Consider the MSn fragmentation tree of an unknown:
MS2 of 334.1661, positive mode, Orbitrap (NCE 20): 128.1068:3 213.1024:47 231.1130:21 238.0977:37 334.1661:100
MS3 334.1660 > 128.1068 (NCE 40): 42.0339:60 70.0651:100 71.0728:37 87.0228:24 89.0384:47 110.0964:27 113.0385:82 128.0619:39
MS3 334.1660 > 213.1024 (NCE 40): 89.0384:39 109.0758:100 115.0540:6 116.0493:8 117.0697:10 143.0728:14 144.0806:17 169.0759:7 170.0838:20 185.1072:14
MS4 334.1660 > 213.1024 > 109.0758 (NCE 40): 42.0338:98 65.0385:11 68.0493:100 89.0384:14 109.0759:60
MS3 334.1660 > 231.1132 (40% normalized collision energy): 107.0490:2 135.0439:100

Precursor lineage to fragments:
C19H20N5O+ -(C6H7N3)-> C13H13N2O+ -(C7H4O)-> C6H9N2+
{"adduct": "[M+H]+", "formula": "C19H19N5O", "smiles": "Cc1cc(C)n(Cc2cccc(C(=O)NN=Cc3cccnc3)c2)n1"}
